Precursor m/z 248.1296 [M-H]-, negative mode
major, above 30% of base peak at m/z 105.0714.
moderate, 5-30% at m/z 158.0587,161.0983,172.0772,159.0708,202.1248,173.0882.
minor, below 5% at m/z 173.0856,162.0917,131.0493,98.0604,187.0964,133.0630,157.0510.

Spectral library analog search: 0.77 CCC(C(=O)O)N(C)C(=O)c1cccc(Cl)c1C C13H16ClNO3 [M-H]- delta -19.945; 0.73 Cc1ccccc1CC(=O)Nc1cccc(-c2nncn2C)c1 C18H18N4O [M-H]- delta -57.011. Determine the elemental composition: C14H19NO3. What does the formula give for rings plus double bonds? 6. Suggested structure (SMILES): CCc1ccc(C(=O)N(C)C(CC)C(=O)O)cc1. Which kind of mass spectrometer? Bruker timsTOF Pro 2. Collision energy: 40 eV. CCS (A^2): 164.9.
